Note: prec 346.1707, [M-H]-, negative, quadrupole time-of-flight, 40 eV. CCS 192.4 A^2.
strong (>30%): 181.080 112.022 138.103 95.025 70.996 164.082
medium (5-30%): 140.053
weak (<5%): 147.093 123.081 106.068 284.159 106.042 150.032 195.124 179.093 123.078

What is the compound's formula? C17H25N5OS. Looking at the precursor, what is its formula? C17H24N5OS-. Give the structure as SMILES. Cc1nc2c(s1)C(N(C)C(=O)Nc1cn(C)nc1C(C)C)CCC2.
